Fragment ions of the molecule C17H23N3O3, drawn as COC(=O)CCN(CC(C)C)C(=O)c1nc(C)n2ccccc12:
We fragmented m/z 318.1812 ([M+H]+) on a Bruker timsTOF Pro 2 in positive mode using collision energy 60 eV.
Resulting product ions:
|m/z (Th)|Intensity|
|---:|---:|
|78.034|0.12|
|90.034|0.32|
|104.050|0.22|
|105.045|0.46|
|119.037|0.31|
|131.061|1.00|
|159.056|0.68|
CCS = 174.6
